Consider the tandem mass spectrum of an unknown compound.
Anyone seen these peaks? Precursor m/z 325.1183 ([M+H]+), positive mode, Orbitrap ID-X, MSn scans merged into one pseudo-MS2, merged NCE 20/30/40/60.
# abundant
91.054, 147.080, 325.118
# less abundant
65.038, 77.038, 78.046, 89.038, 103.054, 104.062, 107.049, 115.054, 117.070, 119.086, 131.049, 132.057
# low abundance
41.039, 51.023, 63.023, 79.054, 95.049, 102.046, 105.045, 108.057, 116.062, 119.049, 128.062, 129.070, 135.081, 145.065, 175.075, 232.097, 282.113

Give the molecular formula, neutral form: C18H16N2O4
Proposed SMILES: COc1ccc(C2(C(=O)Nc3cc(-c4ccco4)no3)CC2)cc1
Compound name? N-[3-(FURAN-2-YL)-1,2-OXAZOL-5-YL]-1-(4-METHOXYPHENYL)CYCLOPROPANE-1-CARBOXAMIDE
